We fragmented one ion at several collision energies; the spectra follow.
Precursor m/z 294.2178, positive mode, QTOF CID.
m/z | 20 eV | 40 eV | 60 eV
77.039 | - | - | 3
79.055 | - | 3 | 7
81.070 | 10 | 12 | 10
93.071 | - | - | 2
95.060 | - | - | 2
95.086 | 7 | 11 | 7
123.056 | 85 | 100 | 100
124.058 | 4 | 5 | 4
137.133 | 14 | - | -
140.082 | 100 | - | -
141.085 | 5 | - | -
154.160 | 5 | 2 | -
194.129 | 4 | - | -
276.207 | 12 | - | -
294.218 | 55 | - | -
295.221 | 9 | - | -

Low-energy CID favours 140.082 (C6H10N3O+), whereas high-energy CID favours 123.056 (C6H7N2O+).
- By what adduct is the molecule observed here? [M+H]+
- Which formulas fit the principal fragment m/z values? 276.207 C16H26N3O+; 140.082 C6H10N3O+; 137.133 C10H17+; 123.056 C6H7N2O+; 95.086 C7H11+; 81.070 C6H9+
- Write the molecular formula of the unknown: C16H27N3O2
- 2D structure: Cc1[nH]nc(C(=O)NC(C(C)C)C2(CO)CCCC2)c1C
- Assigned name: N-{1-[1-(hydroxymethyl)cyclopentyl]-2-methylpropyl}-4,5-dimethyl-1H-pyrazole-3-carboxamide
